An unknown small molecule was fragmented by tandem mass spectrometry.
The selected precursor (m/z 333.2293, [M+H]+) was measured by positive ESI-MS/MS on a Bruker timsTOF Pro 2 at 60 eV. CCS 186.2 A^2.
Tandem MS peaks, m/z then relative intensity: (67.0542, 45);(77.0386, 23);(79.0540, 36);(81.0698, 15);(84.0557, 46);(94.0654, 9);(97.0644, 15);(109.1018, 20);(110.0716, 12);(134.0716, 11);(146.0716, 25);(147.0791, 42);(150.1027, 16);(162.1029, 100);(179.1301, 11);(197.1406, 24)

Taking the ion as [M+H]+, the neutral mass is 333.2293 - 1.0073 = 332.2220 Da.
Only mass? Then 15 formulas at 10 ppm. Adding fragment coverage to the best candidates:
C11H28N10S +0.3 ppm, 60%
C18H28N4O2 +2.4 ppm, 100%
C11H25FN10O +7.0 ppm, 70%
C13H26F2N8 -8.5 ppm, 70%
Most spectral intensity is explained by C18H28N4O2; it sits at +2.4 ppm with RDBE 7.
Interpretation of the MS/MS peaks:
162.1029 C9H12N3+, loss of C9H17NO2
146.0716 C8H8N3+, loss of C10H21NO2
84.0557 C3H6N3+, loss of C15H23NO2
79.0540 C6H7+, loss of C12H22N4O2
67.0542 C5H7+, loss of C13H22N4O2
Hence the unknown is Cn1cnnc1C1CC(O)C(CNC(=O)C2CCC3(CC2)CC3)C1, corresponding to C18H28N4O2.
